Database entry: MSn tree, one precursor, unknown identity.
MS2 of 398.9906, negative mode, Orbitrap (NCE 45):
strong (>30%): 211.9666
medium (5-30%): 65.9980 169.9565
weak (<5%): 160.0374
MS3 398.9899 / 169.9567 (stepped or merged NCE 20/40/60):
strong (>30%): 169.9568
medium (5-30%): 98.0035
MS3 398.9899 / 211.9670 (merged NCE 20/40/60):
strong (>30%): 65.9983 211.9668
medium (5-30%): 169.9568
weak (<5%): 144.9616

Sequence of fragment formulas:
C17H8Cl2F3N2O2-, minus C8H4F3NO gives C9H4Cl2NO-
1. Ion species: [M-H]-
2. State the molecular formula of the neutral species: C17H9Cl2F3N2O2
3. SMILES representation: N#CC(C(=O)Nc1ccc(C(F)(F)F)cc1)=C(O)c1cc(Cl)cc(Cl)c1
4. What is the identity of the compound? TPC2-A1-N
